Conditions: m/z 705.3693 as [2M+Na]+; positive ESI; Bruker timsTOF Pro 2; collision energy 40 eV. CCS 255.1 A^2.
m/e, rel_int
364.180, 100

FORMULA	C20H24FN3O
